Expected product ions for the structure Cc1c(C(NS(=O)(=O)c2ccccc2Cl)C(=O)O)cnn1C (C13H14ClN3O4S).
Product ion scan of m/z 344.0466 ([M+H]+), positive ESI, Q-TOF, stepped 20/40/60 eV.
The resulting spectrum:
ms2 = {
    97.0765: (0.44, "C5H9N2+"),
    107.0613: (0.14, "C6H7N2+"),
    108.0683: (0.14, "C6H8N2+"),
    110.0717: (0.18, "C5H8N3+"),
    124.0873: (0.34, "C6H10N3+"),
    125.0717: (0.22, "C6H9N2O+"),
    153.0663: (0.76, "C7H9N2O2+"),
    344.0471: (1.00, "C13H15ClN3O4S+")
}
